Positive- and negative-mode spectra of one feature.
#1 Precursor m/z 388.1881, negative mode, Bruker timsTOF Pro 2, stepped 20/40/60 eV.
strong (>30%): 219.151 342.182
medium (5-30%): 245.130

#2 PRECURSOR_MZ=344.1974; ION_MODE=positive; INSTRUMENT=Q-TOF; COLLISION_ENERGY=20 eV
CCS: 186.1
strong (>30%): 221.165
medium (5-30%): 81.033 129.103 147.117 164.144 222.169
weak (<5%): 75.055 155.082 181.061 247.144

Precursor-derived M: 343.1899 from 388.1881 as [M+HCOO]-, 343.1901 from 344.1974 as [M+H]+.
Assigned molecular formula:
C19H25N3O3
Formula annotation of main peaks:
from the [M+H]+ precursor, 221.165 C13H21N2O+, 164.144 C11H18N+, 147.117 C11H15+, 129.103 C6H13N2O+, 81.033 C5H5O+
Elucidated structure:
Cc1ccccc1C(C)(C)CNC(=O)CNC(=O)NCc1ccco1
